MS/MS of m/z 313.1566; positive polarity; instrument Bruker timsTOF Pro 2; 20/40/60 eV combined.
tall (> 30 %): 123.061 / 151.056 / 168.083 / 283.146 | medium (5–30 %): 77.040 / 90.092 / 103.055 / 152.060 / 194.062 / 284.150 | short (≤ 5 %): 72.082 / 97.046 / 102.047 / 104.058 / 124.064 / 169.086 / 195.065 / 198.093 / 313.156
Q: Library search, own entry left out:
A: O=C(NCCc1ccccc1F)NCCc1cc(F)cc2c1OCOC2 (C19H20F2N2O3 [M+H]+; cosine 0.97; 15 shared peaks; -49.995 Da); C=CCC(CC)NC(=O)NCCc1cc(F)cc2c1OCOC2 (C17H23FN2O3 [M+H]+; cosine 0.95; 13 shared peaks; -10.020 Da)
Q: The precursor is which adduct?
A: [M+H]+
Q: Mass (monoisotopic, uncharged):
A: 312.1485
Q: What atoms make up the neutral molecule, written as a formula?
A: C15H21FN2O4
Q: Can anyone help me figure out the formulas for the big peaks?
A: 283.146 C14H20FN2O3+; 168.083 C9H11FNO+; 151.056 C9H8FO+
Q: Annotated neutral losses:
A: CH2O (formaldehyde) to 283.146
Q: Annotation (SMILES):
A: CC(CO)CNC(=O)NCCc1cc(F)cc2c1OCOC2
